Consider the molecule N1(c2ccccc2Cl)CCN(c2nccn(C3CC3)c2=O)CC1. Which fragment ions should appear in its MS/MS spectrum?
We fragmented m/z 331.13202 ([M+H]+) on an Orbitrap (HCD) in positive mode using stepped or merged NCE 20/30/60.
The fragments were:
strong (>30%): 178.09750
medium (5-30%): 109.06305 119.07259 136.05024 137.05803 138.06583 154.04147 331.13216
